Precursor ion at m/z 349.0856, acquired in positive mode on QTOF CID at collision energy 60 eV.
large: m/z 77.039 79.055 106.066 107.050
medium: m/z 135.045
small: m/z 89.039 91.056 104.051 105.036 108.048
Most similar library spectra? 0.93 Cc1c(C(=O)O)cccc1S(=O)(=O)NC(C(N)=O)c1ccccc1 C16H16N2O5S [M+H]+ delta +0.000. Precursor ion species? [M+H]+. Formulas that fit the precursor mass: C14H10F2N6O3 (+0.2 ppm), C16H16N2O5S (+1.0 ppm), C10H18F2N2O7S (-5.6 ppm), C13H18Cl2N4O3 (+7.8 ppm), C19H18ClFOS (+9.3 ppm); 114 CHNOPSFCl formulas within 10 ppm. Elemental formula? C16H16N2O5S. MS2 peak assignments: 135.045 C8H7O2+, 107.050 C7H7O+, 106.066 C7H8N+, 79.055 C6H7+, 77.039 C6H5+. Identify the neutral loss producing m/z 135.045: C8H10N2O3S. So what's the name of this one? 4-{[carbamoyl(phenyl)methyl]sulfamoyl}-3-methylbenzoic acid. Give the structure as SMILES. Cc1cc(C(=O)O)ccc1S(=O)(=O)NC(C(N)=O)c1ccccc1.
